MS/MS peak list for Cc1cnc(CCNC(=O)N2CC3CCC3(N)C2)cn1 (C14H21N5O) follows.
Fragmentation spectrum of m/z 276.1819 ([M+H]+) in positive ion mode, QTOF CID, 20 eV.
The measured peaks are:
High: 113.1080 [C6H13N2+],164.0827 [C8H10N3O+]
Mid: 79.0551 [C6H7+],96.0813 [C6H10N+],97.0401 [C4H5N2O+],121.0772 [C7H9N2+],139.0880 [C7H11N2O+],276.1821 [C14H22N5O+]
Collision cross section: 168.7
